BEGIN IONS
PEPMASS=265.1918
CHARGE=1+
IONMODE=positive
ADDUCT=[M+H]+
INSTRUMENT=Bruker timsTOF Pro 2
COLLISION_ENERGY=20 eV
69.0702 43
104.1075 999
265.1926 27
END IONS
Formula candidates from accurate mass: C8H24N8S (+0.2 ppm), C15H24N2O2 (+2.8 ppm), C14H29ClO2 (-4.1 ppm), C12H28N2O2S (-9.9 ppm); 8 CHNOPSFCl formulas within 10 ppm. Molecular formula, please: C15H24N2O2. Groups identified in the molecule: alcohol; urea; benzene ring. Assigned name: 3-[(2S)-1-hydroxy-3-methylbutan-2-yl]-1-(2-phenylpropyl)urea. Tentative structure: CC(CNC(=O)NC(CO)C(C)C)c1ccccc1.
